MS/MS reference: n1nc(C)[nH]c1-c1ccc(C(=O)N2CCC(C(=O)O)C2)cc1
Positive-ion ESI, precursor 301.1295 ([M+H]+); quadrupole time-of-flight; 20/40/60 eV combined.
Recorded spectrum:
high	186.067 [C10H8N3O+] 158.072 [C9H8N3+]
mid	301.131 [C15H17N4O3+] 90.035 [C6H4N+] 117.046
low	131.061 103.055
